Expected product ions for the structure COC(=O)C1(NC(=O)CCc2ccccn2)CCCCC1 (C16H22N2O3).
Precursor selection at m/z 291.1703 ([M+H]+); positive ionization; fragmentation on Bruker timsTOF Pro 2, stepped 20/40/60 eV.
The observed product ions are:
134.0606 100 C8H8NO+
106.0656 61 C7H8N+
78.0341 12 C5H4N+
291.1705 6 C16H23N2O3+
Ion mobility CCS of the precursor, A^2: 169.9
